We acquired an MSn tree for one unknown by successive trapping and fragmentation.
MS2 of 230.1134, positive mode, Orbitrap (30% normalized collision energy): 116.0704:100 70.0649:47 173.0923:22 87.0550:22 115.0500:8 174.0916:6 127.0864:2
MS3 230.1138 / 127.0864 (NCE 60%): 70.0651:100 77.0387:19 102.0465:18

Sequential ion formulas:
C9H16N3O4+, minus C3H5NO3 gives C6H11N2O+
Question: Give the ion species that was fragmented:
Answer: [M+H]+
Question: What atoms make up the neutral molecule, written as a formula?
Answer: C9H15N3O4
Question: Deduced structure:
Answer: NCC(=O)NCC(=O)N1CCCC1C(=O)O
Question: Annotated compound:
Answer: H-Gly-Gly-Pro-OH
